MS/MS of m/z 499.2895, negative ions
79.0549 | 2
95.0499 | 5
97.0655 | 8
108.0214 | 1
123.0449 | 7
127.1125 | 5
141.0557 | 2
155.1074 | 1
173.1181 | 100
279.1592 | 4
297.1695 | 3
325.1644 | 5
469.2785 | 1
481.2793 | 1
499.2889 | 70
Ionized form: [M-H]-
MONOISOTOPIC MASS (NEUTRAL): 500.2985
Composition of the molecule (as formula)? C26H44O9
What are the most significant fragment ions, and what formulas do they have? 325.1644 C17H25O6-; 297.1695 C16H25O5-; 279.1592 C16H23O4-; 173.1181 C9H17O3-; 127.1125 C8H15O-; 123.0449 C7H7O2-; 97.0655 C6H9O-; 95.0499 C6H7O-
NP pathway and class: Polyketides; Linear polyketides
What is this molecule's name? Mupirocin
Structural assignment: CC(=CC(=O)OCCCCCCCCC(=O)O)CC1OCC(CC2OC2C(C)C(C)O)C(O)C1O
MS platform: Orbitrap ID-X
Collision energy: NCE 20/30/60 merged
